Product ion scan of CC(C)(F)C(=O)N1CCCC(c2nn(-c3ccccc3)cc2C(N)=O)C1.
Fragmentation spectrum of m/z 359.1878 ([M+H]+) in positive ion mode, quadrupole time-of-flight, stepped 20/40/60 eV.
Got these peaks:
  209.1081 <22>
  225.1029 <5>
  226.1343 <8>
  236.1194 <9>
  237.1027 <4>
  252.1140 <6>
  254.1295 <33>
  294.1610 <18>
  322.1558 <100>
  339.1828 <30>
  342.1616 <55>
  359.1894 <13>
